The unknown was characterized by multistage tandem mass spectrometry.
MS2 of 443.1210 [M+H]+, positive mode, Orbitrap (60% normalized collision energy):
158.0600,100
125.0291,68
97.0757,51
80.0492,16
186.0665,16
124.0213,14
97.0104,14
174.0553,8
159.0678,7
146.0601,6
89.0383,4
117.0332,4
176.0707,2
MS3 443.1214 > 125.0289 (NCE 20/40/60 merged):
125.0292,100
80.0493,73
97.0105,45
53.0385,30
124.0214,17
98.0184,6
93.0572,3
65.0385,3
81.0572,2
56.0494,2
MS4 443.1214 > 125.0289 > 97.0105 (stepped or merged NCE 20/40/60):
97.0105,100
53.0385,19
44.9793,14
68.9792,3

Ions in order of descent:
C21H23N4O3S2+ -(C15H16N3O3S)-> C6H7NS+ -(CH2N)-> C5H5S+
1. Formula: C21H22N4O3S2
2. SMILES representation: Cc1cc(C)n(C(CNS(=O)(=O)c2ccc(-c3coc(C)n3)cc2)c2cccs2)n1
